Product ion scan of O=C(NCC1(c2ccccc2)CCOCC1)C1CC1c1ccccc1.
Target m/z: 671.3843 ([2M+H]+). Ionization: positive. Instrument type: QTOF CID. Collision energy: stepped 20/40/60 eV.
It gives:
117.070|6.8 127.055|8.9 129.070|5.3 145.065|49.6 157.102|3.6 162.091|5.2 175.111|2.9 192.139|14.0 336.196|100.0
CCS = 267.8
